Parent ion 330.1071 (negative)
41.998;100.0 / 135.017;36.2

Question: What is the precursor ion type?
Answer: [M-H]-
Question: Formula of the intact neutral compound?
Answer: C14H16F3N3O3
Question: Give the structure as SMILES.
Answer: O=C(NCC1(C(=O)O)CCC1)c1cc(C(F)(F)F)nn1C1CC1
Question: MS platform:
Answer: Orbitrap ID-X
Question: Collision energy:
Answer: NCE 45%
